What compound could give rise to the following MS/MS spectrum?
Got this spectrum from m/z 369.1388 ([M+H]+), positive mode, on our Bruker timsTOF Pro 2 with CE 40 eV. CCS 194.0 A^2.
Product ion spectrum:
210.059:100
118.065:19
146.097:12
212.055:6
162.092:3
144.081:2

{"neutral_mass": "368.1307", "precursor_ion": "C19H21N4O2S+", "fragments": "210.059 C10H12NO2S+; 146.097 C10H12N+; 118.065 C8H8N+", "formula": "C19H20N4O2S", "rdbe": "12", "groups": "aniline nitrogen; sulfonamide; benzene ring; pyrimidine", "smiles": "c1cc(N2CCCS2(=O)=O)ccc1CNc1ncnc2ccc(C)cc12"}
